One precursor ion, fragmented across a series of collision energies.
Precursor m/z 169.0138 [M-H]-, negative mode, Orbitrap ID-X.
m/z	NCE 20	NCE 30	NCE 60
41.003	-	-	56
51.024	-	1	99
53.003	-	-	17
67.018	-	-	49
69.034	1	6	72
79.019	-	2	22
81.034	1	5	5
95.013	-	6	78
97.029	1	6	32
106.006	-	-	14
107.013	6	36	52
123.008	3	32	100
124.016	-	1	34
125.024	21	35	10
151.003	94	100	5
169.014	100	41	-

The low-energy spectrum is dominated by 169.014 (C7H5O5-), the high-energy spectrum by 123.008 (C6H3O3-).
fragments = 151.003 C7H3O4-; 125.024 C6H5O3-; 124.016 C6H4O3-; 123.008 C6H3O3-; 107.013 C6H3O2-; 106.006 C6H2O2-; 97.029 C5H5O2-; 95.013 C5H3O2-
formula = C7H6O5
smiles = O=C(O)c1ccc(O)c(O)c1O
name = 2,3,4-TRIHYDROXYBENZOIC ACID
